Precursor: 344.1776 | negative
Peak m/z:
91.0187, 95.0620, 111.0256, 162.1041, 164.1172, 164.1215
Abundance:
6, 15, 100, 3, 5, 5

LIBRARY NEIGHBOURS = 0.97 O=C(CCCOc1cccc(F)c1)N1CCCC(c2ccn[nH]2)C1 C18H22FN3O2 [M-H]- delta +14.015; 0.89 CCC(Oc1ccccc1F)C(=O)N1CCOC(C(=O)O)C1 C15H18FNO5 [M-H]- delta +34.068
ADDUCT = [M-H]-
NEUTRAL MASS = 345.1853
FORMULA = C19H24FN3O2
FRAGMENTS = 111.0256 C6H4FO-; 95.0620 C5H7N2-; 91.0187 C6H3O-
RDBE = 9
GROUPS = amide, benzene ring, piperidine, pyrazole, aryl fluoride
SMILES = C1C(c2cc(C)[nH]n2)CCCN1C(=O)CCCOc1cccc(F)c1
INSTRUMENT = Bruker timsTOF Pro 2
COLLISION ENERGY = 60 eV
CCS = 182.7
